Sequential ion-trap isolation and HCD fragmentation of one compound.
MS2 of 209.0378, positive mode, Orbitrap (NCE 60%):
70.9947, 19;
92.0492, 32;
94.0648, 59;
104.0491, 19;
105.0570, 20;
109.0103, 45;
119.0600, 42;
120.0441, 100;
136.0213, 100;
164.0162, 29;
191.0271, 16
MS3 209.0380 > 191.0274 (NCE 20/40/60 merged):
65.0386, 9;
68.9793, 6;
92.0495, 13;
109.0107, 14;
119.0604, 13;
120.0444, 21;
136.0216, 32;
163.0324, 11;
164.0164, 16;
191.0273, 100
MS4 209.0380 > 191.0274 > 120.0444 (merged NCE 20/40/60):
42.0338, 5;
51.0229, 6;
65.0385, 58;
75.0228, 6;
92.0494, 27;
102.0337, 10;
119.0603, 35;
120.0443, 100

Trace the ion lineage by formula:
C9H9N2O2S+ -(H2O)-> C9H7N2OS+
adduct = [M+H]+
formula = C9H8N2O2S
smiles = Cc1ncsc1-c1c[nH]cc1C(=O)O
